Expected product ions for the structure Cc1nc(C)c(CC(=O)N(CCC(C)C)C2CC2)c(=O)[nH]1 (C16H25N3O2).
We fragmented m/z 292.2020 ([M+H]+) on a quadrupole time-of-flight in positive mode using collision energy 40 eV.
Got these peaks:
96.045  100, 165.066  50, 137.071  34, 128.144  11
Collision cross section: 172.5
